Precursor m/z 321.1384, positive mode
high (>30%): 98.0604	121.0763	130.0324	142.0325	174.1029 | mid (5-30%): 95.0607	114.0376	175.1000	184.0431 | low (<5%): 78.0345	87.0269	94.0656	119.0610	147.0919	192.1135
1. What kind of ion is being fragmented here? [M+H]+
2. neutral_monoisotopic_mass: 320.1307
3. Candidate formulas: C16H26Cl2O2 (+0.4 ppm), C15H20N4O2S (+1.3 ppm), C8H23ClFN6O2P (+5.8 ppm), C7H19ClF2N8O2 (+7.4 ppm), C12H22Cl2N6 (+8.8 ppm); 49 CHNOPSFCl formulas within 10 ppm
4. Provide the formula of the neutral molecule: C15H20N4O2S
5. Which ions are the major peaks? 174.1029 C10H12N3+, 142.0325 C6H8NOS+, 130.0324 C5H8NOS+, 121.0763 C7H9N2+, 98.0604 C5H8NO+
6. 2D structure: Cc1sc(=O)n(CCC(=O)NCCNc2ccccn2)c1C
7. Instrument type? Bruker timsTOF Pro 2
8. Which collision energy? 40 eV
9. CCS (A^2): 170.1
